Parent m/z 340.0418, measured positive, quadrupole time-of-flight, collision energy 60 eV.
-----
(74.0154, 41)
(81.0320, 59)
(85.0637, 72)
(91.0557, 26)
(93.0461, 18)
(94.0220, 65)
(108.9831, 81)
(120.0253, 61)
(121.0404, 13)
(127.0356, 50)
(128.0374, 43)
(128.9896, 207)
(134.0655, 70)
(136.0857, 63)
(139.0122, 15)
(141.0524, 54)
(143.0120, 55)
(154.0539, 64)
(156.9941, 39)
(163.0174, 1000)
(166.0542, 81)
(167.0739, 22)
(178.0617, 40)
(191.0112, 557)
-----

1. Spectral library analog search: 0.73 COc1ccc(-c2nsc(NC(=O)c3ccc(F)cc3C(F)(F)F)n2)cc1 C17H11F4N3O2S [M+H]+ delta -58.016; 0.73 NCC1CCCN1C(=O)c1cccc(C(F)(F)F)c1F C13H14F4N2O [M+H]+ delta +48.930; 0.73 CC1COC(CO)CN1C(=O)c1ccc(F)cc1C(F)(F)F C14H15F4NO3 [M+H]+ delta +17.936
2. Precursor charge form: [M+H]+
3. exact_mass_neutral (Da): 339.0343
4. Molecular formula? C12H15ClFNO5S
5. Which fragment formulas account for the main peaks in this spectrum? 166.0542 C5H12NO3S+, 154.0539 C4H12NO3S+, 128.9896 C6H3ClF+, 108.9831 C6H2Cl+, 94.0220 C6H3F+, 85.0637 C5H9O+, 74.0154 C6H2+
6. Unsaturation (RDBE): 5
7. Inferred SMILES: OC(C(=O)OC)C(C)(C)NS(=O)(=O)c1cccc(Cl)c1F
8. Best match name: methyl 3-(3-chloro-2-fluorobenzenesulfonamido)-2-hydroxy-3-methylbutanoate
